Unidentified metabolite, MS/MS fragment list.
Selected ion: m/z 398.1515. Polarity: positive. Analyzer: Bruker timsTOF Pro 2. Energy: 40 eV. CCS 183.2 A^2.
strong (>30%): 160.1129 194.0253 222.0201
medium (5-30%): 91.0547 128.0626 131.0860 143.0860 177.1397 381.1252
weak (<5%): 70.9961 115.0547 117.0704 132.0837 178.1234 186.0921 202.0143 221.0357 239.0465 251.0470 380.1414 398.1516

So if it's [M+H]+, the molecule itself is 398.1515 - 1.0073 = 397.1442 Da.
Elemental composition C19H22F3N3OS (+1.7 ppm, RDBE 9), picked from 127 formulas within 10 ppm.
Subformula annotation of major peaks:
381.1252 C19H20F3N2OS+, loss of ammonia (H3N)
239.0465 C8H10F3N2OS+, loss of C11H13N
222.0201 C8H7F3NOS+, loss of C11H16N2
194.0253 C7H7F3NS+, loss of C12H16N2O
143.0860 C11H11+, loss of C8H12F3N3OS
131.0860 C10H11+, loss of C9H12F3N3OS
91.0547 C7H7+, loss of C12H16F3N3OS; benzyl/tropylium
Each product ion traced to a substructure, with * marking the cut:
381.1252 *CCC(c1ccccc1)C(C*)NC(=O)Cc1csc(CCC(F)(F)F)n1
239.0465 *NC(=O)Cc1csc(CCC(F)(F)F)n1
222.0201 *C(=O)Cc1csc(CCC(F)(F)F)n1
194.0253 *Cc1csc(CCC(F)(F)F)n1
So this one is rac-N-[(3R,4S)-4-phenylpiperidin-3-yl]-2-[2-(3,3,3-trifluoropropyl)-1,3-thiazol-4-yl]acetamide, C19H22F3N3OS, with SMILES O=C(Cc1csc(CCC(F)(F)F)n1)NC1CNCCC1c1ccccc1.
Other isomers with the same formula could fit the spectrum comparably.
